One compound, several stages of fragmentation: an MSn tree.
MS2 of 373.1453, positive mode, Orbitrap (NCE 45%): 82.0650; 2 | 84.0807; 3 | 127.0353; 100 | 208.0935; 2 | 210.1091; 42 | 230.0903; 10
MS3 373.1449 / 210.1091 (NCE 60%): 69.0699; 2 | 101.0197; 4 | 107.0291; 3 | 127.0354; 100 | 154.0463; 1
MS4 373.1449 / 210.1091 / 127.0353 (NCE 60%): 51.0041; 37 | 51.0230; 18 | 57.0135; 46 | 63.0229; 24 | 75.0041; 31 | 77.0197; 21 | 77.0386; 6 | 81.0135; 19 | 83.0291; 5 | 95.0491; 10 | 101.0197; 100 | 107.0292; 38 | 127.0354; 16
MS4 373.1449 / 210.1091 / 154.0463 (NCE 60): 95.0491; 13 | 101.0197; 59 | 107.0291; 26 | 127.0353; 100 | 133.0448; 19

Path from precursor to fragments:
C17H18F5N4+, minus C5H4F3N3 gives C12H14F2N+, minus C5H9N gives C7H5F2+
C17H18F5N4+, minus C5H4F3N3 gives C12H14F2N+, minus C4H8 gives C8H6F2N+
1. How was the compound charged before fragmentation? [M+H]+
2. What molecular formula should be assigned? C17H17F5N4
3. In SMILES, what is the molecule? Fc1ccc(CN2CCC(Nc3ccc(C(F)(F)F)nn3)CC2)cc1F
